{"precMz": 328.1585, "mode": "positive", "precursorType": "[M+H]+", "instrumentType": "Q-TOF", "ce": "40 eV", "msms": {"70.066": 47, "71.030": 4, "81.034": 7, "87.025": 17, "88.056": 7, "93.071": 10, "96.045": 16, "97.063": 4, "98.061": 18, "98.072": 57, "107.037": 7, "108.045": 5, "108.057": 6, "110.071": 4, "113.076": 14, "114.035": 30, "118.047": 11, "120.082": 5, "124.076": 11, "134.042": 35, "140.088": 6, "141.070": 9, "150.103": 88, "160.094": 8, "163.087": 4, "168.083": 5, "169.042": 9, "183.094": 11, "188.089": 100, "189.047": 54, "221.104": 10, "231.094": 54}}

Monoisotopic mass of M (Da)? 327.1507. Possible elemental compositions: C14H19F2N5O2 (+1.7 ppm), C12H24F2N3O3P (-3.4 ppm), C15H28Cl2FNO (-6.0 ppm), C17H26FNS2 (+6.6 ppm), C9H22FN7O3S (+7.1 ppm); 35 CHNOPSFCl formulas within 10 ppm. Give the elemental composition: C14H19F2N5O2. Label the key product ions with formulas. 189.047 C7H7F2N2O2+, 188.089 C9H12F2NO+, 98.072 C4H8N3+. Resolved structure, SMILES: Cn1ccc(N2CCCC(NC(=O)NC3CC(F)(F)C3)C2=O)n1.
